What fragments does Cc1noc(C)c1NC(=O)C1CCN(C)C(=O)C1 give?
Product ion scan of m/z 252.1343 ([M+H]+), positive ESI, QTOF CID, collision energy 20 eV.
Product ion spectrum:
mass/charge,height
96.0450,3
112.0763,25
113.0720,5
122.0607,4
139.0872,4
140.0712,100
209.1293,11
210.1247,7
221.0930,10
252.1351,43
